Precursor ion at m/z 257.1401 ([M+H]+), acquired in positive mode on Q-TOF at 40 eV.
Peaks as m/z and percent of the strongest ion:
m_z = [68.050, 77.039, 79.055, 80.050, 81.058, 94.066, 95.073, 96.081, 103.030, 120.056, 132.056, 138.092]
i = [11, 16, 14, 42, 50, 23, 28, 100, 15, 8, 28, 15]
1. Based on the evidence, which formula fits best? C14H16N4O
2. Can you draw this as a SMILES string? Cc1noc(C)c1C(C)CNc1cc(C#N)ccn1
